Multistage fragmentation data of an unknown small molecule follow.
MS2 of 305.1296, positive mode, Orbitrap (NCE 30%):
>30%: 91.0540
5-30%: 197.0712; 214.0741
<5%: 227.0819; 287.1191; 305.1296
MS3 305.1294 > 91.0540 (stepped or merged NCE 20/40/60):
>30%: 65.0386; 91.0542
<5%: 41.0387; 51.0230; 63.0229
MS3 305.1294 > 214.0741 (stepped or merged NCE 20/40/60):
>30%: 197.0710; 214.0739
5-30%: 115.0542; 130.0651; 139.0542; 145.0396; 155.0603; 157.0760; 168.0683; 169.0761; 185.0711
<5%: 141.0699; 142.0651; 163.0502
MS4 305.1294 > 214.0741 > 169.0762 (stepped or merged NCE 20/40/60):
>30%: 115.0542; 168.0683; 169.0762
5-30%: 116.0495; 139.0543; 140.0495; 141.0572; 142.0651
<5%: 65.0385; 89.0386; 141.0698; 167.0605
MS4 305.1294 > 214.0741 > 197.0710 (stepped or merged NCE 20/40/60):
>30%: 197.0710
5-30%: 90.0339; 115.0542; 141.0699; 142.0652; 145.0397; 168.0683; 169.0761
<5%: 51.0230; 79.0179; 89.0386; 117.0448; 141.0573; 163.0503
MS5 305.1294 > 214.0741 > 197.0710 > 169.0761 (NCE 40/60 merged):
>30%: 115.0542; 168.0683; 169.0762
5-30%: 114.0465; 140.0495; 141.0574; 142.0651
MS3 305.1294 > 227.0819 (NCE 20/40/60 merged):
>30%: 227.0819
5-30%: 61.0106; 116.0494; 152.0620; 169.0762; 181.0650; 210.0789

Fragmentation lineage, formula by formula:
C19H17N2O2+ -(C12H10N2O2)-> C7H7+
C19H17N2O2+ -(C7H7)-> C12H10N2O2+ -(CHO2)-> C11H9N2+
C19H17N2O2+ -(C7H7)-> C12H10N2O2+ -(HO)-> C12H9N2O+ -(CO)-> C11H9N2+
C19H17N2O2+ -(C6H6)-> C13H11N2O2+
What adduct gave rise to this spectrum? [M+H]+. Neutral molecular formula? C19H16N2O2. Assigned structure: OCc1ccc(-c2nn(Cc3ccccc3)c3ccccc23)o1. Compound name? yc-1.
